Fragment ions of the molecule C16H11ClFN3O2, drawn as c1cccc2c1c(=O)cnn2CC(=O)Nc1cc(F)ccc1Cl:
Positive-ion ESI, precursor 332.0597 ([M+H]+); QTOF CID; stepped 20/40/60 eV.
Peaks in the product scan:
92.050,13
95.030,6 "C6H4F+"
104.050,5
122.041,5 "C7H5FN+"
132.045,6
147.056,83
158.017,24 "C7H6ClFN+"
332.061,100 "C16H12ClFN3O2+"
